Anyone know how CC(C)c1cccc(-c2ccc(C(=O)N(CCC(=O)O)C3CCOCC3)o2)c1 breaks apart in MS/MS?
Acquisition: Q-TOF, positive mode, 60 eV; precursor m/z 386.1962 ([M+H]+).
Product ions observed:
s (> 30 %):
157.102
m (5–30 %):
213.091 142.078 141.070
CCS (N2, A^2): 196.2
